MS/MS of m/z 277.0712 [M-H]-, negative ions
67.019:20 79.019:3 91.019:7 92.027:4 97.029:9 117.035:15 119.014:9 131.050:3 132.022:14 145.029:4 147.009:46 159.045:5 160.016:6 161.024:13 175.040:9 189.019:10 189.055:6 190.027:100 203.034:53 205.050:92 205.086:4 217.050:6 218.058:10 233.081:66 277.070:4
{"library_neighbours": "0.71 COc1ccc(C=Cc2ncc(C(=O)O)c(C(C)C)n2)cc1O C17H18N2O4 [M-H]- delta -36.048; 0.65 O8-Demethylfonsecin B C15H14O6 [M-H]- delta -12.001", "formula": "C14H14O6", "fragments": "233.081 C13H13O4-; 205.050 C11H9O4-; 203.034 C11H7O4-; 190.027 C10H6O4-; 161.024 C9H5O3-", "neutral_losses": "CO2 (carbon dioxide) to 233.081", "class": "Organoheterocyclic compounds > Benzopyrans > 1-benzopyrans", "smiles": "o1c(CCC(=O)O)cc(=O)c2c(OC)cc(OC)cc12", "instrument": "Orbitrap ID-X, MSn scans merged into one pseudo-MS2", "collision_energy": "stepped or merged NCE 20/30/40/60"}
